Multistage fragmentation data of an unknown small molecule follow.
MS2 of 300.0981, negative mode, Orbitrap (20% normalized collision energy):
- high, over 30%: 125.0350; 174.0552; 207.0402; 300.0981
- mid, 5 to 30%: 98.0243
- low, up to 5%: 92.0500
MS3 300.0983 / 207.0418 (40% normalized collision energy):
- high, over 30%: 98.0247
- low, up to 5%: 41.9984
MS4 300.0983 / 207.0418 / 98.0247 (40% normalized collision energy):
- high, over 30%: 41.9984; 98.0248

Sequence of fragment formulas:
C15H14N3O4-, minus C6H7N gives C9H7N2O4-, minus C5H3NO2 gives C4H4NO2-
{"adduct": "[M-H]-", "formula": "C15H15N3O4", "smiles": "c1ccc(NC(=O)CCC(=O)NNC(=O)c2ccco2)cc1"}
